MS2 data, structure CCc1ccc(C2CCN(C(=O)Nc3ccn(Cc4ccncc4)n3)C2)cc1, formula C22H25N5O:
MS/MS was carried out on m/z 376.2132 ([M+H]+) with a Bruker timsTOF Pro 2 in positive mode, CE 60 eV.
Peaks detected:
above 30% of base peak at m/z 91.055 92.050 131.086.
5-30% at m/z 65.039 80.050 115.055 116.062 117.070 119.086 122.035 129.070 130.077 158.072 201.078.
below 5% at m/z 105.071 159.117.
CCS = 205.6
